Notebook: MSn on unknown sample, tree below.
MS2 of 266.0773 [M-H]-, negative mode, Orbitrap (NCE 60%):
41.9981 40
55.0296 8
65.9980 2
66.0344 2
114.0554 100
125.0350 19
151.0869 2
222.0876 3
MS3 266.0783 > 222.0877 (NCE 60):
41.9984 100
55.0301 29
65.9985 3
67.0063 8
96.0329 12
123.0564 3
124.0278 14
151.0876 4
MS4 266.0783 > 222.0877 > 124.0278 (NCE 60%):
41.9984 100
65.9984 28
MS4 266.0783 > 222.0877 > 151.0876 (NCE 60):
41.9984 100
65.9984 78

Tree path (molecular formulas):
C11H12N3O5- -(CO2)-> C10H12N3O3- -(C5H8NO)-> C5H4N2O2-
Molecular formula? C11H13N3O5
Tentative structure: Cn1c(=O)[nH]cc(C(=O)N2CCCC2C(=O)O)c1=O
